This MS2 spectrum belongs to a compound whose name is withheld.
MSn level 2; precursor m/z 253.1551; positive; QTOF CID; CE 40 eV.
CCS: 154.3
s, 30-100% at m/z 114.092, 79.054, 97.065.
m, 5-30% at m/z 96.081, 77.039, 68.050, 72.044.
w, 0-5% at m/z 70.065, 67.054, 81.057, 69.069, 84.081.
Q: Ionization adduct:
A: [M+H]+
Q: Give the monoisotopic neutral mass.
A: 252.1474
Q: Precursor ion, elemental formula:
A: C13H21N2O3+
Q: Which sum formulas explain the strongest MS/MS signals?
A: 114.092 C6H12NO+, 97.065 C6H9O+, 79.054 C6H7+
Q: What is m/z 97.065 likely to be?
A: C6H9O+
Q: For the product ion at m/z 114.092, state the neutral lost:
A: C7H9NO2
Q: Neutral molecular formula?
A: C13H20N2O3
Q: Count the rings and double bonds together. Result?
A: 5
Q: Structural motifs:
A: urea
Q: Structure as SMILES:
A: O=C(NC1CC2CCC1O2)NC1CC2CCC1O2
